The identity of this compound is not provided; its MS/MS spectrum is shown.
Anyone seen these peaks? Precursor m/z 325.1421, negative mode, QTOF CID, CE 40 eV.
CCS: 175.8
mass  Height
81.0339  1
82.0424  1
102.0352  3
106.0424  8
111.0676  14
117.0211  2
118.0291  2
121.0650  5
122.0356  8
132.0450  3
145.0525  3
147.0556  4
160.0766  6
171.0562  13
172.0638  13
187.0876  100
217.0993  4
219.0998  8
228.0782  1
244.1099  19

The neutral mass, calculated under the [M-H]- assumption, is 325.1421 + 1.0073 = 326.1494 Da.
Accurate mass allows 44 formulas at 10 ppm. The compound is C16H18N6O2 (+0.8 ppm, 11 rings plus double bonds).
Key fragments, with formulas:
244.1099 C13H14N3O2-, loss of C3H3N3
219.0998 C9H11N6O-, loss of C7H6O
187.0876 C11H11N2O-, loss of C5H6N4O
171.0562 C10H7N2O-, loss of C6H10N4O
122.0356 C5H4N3O-, loss of C11H13N3O
111.0676 C4H7N4-, loss of C12H10N2O2
106.0424 C5H4N3-, loss of C11H13N3O2
Substructures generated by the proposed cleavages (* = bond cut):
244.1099 *N(C)C(=O)c1cnn(Cc2ccc(OC)cc2)c1
219.0998 *Cn1cc(C(=O)N(C)Cc2nnc[nH]2)cn1
187.0876 *c1cnn(Cc2ccc(OC)cc2)c1
171.0562 *Oc1ccc(Cn2cc(*)cn2)cc1
Best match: 1-[(4-methoxyphenyl)methyl]-N-methyl-N-[(4H-1,2,4-triazol-3-yl)methyl]-1H-pyrazole-4-carboxamide (C16H18N6O2), SMILES N(C)(Cc1nnc[nH]1)C(=O)c1cnn(Cc2ccc(OC)cc2)c1
